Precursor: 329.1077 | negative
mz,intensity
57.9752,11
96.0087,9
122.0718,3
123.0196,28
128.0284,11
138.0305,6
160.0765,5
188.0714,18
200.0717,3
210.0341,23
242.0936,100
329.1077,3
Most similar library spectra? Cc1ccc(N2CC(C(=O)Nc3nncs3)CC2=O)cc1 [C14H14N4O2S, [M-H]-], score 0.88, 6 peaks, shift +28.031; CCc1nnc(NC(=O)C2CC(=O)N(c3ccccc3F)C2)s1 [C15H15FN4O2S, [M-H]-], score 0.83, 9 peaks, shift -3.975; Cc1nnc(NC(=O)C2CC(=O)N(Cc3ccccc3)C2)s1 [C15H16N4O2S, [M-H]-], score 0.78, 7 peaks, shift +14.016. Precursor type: [M-H]-. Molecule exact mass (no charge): 330.1150. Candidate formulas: C16H18N4O2S (-0.2 ppm), C13H19FN4O3S (-3.7 ppm), C13H25ClFO4P (-4.0 ppm); 32 CHNOPSFCl formulas within 5 ppm. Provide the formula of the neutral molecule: C16H18N4O2S. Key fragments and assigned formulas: 210.0341 C8H8N3O2S-, 200.0717 C12H10NO2-, 188.0714 C11H10NO2-, 160.0765 C10H10NO-, 128.0284 C4H6N3S-, 123.0196 C5H3N2O2-, 96.0087 C4H2NO2-. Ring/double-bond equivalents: 10. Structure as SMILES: CCc1nnc(NC(=O)C2CC(=O)N(c3cccc(C)c3)C2)s1. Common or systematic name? N-(5-ethyl-1,3,4-thiadiazol-2-yl)-1-(3-methylphenyl)-5-oxopyrrolidine-3-carboxamide. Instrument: Orbitrap ID-X. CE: NCE 45%.
